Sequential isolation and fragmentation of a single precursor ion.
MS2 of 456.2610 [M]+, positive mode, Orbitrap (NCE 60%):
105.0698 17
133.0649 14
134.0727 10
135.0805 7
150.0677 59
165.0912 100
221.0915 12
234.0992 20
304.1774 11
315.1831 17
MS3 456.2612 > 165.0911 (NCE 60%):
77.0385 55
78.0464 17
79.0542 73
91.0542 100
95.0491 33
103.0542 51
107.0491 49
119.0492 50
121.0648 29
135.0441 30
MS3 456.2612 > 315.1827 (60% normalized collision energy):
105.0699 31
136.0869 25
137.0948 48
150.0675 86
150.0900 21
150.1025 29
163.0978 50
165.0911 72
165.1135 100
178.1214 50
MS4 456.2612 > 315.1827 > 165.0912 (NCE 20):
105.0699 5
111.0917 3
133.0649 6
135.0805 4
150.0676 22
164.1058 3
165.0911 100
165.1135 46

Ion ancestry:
C24H34N5O4+ -(C14H21N5O2)-> C10H13O2+
C24H34N5O4+ -(C7H11NO2)-> C17H23N4O2+ -(C7H10N4)-> C10H13O2+
- Empirical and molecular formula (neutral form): C24H34N5O4+
- Canonical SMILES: C(CN1C(=O)C2C(=NC3=[N+](CCc4ccc(OC)c(OC)c4)CCCN32)N(C)C1=O)C(C)C
